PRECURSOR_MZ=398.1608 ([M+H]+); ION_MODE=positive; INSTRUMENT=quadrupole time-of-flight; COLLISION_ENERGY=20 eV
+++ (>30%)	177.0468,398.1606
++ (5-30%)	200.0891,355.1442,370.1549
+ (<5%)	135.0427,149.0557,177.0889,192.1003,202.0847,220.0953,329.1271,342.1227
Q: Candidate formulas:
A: C10H21ClF5N9 (+1.7 ppm), C18H19F4N5O (+2.4 ppm), C14H24F5NO6 (+2.9 ppm), C14H28ClN5O4S (-3.9 ppm); 108 CHNOPSFCl formulas within 10 ppm
Q: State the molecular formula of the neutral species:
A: C18H19F4N5O
Q: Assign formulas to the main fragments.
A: 220.0953 C10H13F3NO+; 200.0891 C10H12F2NO+; 192.1003 C9H13F3N+
Q: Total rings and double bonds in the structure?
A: 10
Q: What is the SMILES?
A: Cc1nnnn1-c1ccc(C(=O)N2CCC(C(F)(F)F)C3(CCC3)C2)c(F)c1
